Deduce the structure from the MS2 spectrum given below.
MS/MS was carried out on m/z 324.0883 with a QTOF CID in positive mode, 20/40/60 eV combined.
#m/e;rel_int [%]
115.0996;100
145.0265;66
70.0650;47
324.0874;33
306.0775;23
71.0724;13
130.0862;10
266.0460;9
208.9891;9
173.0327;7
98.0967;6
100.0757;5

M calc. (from [M+H]+): 324.0883 - 1.0073 = 323.0810 Da
formula_candidates=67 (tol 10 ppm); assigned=C13H16F3NO3S; error=+2.2 ppm; rdbe=5
How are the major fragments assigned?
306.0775 C13H15F3NO2S+, loss of water (H2O)
266.0460 C10H11F3NO2S+, loss of C3H6O
208.9891 C7H4F3O2S+, loss of C6H13NO
145.0265 C7H4F3+, loss of C6H13NO3S
115.0996 C6H13NO+, loss of C7H4F3O2S
71.0724 C4H9N+, loss of C9H8F3O3S
70.0650 C4H8N+, loss of C9H9F3O3S
Putative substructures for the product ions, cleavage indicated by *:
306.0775 *C(C)CN(CC(*)C)S(=O)(=O)c1ccc(C(F)(F)F)cc1
208.9891 *S(=O)(=O)c1ccc(C(F)(F)F)cc1
145.0265 *c1ccc(C(F)(F)F)cc1
115.0996 *N1CC(C)OC(C)C1
Compound: 2,6-dimethyl-4-[4-(trifluoromethyl)benzenesulfonyl]morpholine. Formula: C13H16F3NO3S. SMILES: CC1CN(S(=O)(=O)c2ccc(C(F)(F)F)cc2)CC(C)O1.
